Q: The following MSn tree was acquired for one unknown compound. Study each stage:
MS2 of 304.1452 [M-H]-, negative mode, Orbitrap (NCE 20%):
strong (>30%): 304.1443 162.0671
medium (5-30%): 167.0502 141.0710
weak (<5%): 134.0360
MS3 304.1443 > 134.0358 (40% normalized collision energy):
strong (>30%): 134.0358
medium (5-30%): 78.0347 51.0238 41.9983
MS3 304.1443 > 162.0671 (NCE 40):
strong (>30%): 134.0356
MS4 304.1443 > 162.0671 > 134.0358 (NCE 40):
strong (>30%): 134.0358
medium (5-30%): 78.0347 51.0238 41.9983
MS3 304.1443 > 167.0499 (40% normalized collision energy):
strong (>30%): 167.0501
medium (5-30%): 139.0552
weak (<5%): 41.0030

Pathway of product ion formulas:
C19H18N3O- -(C13H14)-> C6H4N3O-
C19H18N3O- -(C11H10)-> C8H8N3O- -(C2H4)-> C6H4N3O-
C19H18N3O- -(C7H11N3)-> C12H7O-
State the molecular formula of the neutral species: C19H19N3O. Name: CDK5 inhibitor 20-223. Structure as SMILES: O=C(Cc1ccc2ccccc2c1)Nc1cc(C2CCC2)[nH]n1.
